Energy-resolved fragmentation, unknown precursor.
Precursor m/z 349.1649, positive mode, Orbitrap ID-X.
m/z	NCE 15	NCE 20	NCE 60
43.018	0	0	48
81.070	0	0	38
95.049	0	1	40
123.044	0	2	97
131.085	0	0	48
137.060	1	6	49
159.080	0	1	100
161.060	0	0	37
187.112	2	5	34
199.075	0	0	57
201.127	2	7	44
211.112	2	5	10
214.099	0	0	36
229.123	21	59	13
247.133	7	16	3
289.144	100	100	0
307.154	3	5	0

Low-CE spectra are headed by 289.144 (C17H21O4+); high-CE spectra are headed by 159.080 (C11H11O+).
- State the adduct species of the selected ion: [M+H]+
- Which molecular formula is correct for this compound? C19H24O6
- Class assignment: Prenol lipids / Sesquiterpenoids
- Top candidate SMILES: O=C(C)OC1CCC(C)C2(C)C(OC(C)=O)c3c(C)coc3C(=O)C12
